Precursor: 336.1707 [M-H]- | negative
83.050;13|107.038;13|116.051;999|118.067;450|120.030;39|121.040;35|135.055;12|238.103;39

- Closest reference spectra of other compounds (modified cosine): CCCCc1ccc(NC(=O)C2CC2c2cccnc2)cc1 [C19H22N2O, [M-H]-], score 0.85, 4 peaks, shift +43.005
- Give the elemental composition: C20H23N3O2
- Main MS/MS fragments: 121.040 C6H5N2O-, 118.067 C8H8N-, 116.051 C8H6N-
- SMILES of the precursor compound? c1ccc2c(c1)CCN2C(=O)c1ccc(NC2CCCCC2O)nc1
- Which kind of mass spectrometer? Bruker timsTOF Pro 2
- CE: 60 eV
- CCS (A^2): 190.6
